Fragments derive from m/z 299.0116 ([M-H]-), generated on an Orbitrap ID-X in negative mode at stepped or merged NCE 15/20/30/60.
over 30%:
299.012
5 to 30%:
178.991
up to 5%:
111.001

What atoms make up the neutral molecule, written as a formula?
C16H9ClO4
Functional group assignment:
ketone, benzene ring, aryl chloride
Top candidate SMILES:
O=C(c1ccccc1Cl)c1c(O)c2ccccc2oc1=O
